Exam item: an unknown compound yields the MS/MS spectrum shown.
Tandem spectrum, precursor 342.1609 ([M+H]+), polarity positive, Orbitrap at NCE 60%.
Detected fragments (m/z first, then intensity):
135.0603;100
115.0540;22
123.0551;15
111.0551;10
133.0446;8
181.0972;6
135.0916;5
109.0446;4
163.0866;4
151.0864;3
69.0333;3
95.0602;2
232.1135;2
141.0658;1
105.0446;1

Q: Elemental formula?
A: C19H20FN3O2
Q: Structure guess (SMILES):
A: Cc1ccc(=O)n(CC2CN(C(=O)C3(c4ccc(F)cc4)CC3)C2)n1
